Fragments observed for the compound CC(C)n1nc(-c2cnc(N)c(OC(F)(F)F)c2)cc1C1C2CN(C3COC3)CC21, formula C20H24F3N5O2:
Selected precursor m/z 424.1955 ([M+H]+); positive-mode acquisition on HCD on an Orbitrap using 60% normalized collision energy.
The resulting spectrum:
strong (>30%): 56.0493
medium (5-30%): 80.0492 86.0598 94.0649 108.0806 199.0981 211.0982 257.0649 285.0966 295.0809 297.0968 309.0967 327.1435 339.1435 352.1388 394.1861
